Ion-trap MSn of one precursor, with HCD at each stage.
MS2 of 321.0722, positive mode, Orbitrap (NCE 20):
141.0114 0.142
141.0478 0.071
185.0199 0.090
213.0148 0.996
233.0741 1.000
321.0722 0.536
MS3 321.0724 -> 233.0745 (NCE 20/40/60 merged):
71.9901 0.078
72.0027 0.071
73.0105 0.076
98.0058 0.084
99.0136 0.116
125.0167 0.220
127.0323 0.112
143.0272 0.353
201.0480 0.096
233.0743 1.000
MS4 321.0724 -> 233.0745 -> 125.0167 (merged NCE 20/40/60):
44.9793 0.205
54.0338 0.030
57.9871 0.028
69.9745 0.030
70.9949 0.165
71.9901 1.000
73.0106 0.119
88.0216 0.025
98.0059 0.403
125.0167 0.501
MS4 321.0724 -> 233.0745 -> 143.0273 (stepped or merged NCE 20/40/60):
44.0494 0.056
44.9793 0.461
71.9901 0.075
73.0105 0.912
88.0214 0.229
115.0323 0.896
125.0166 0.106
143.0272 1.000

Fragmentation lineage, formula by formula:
C15H17N2O2S2+ -(C3H4OS)-> C12H13N2OS+ -(C7H8O)-> C5H5N2S+
C15H17N2O2S2+ -(C3H4OS)-> C12H13N2OS+ -(C7H6)-> C5H7N2OS+
State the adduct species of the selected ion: [M+H]+. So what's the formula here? C15H16N2O2S2. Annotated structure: COc1ccccc1C1SC(C)C(=O)N1c1ncc(C)s1. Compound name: 2-(2-methoxyphenyl)-5-methyl-3-(5-methyl-1,3-thiazol-2-yl)-1,3-thiazolidin-4-one.
